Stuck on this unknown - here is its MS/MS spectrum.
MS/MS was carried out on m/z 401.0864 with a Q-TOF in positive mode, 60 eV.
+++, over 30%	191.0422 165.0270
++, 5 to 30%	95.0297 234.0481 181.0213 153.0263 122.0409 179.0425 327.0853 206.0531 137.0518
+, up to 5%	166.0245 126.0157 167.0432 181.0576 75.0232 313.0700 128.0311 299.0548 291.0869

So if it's [M+H]+, the molecule itself is 401.0864 - 1.0073 = 400.0791 Da.
Taking C19H11F3N4O3 from the 236 candidates at 10 ppm (+2.0 ppm error, RDBE 15).
Observed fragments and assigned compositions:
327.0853 C17H10F3N4+, loss of C2H2O3
313.0700 C16H8F3N4+, loss of C3H4O3
95.0297 C6H4F+, loss of C13H8F2N4O3
75.0232 C6H3+, loss of C13H9F3N4O3
Bond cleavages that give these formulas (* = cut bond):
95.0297 *c1ccc(F)cc1
75.0232 *c1ccc(*)cc1
Pretty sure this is c1(F)cc2nc(CCC(=O)O)n3nc(-c4ccc(F)cc4)c(=O)nc3c2cc1F - formula checks out as C19H11F3N4O3.
